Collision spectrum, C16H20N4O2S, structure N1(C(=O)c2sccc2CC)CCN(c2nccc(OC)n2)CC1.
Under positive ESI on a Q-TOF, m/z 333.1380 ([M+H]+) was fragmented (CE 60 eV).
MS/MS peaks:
139.022:100.0 = C7H7OS+;
111.027:77.8 = C6H7S+;
97.011:32.2 = C5H5S+;
77.039:28.4;
121.011:16.6 = C7H5S+;
123.999:11.5;
96.003:11.5 = C5H4S+;
78.047:10.4;
106.042:7.5;
109.011:3.9 = C6H5S+;
85.011:3.7 = C4H5S+;
79.054:2.3;
95.050:2.3;
67.055:2.2;
105.034:2.1
CCS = 173.1
